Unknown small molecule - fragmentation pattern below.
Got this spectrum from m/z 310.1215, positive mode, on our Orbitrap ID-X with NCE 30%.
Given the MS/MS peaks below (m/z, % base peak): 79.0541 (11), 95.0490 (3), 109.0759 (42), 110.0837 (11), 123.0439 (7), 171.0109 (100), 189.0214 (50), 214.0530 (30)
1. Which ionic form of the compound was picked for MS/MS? [M+H]+
2. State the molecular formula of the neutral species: C14H19N3O3S
3. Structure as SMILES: COc1ccccc1S(=O)(=O)N(C)Cc1cnn(C)c1C
